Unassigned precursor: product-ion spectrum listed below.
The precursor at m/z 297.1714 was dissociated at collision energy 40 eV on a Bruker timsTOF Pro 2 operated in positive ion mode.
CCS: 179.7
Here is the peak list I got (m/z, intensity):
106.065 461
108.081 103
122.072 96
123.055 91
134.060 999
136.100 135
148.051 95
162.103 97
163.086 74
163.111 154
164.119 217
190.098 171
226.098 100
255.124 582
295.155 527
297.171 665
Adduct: [M+H]+
Formula: C17H20N4O
Smiles: Cc1ccc(C(=O)Nc2ccc(N3CCCC3)nc2)c(C)n1
